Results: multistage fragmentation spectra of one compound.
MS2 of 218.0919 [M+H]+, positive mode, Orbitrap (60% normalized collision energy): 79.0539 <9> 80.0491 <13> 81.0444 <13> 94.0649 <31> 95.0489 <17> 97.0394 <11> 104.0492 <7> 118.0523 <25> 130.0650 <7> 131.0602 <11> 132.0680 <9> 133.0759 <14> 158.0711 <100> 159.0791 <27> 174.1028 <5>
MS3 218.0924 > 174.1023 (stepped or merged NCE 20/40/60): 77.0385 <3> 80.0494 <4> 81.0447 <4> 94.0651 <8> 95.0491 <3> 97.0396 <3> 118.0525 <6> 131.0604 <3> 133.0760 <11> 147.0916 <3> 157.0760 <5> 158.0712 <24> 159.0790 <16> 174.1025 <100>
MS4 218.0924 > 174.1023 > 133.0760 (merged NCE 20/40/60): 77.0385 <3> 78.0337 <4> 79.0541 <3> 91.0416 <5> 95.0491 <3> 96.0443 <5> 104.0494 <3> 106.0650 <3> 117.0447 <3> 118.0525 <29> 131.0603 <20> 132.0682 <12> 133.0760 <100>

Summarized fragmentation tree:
C11H12N3O2+ -(CO2)-> C10H12N3+ -(C2H3N)-> C8H9N2+
Q: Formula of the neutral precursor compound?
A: C11H11N3O2
Q: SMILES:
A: Cc1cc(C(=O)O)c(C)n1-c1ncccn1
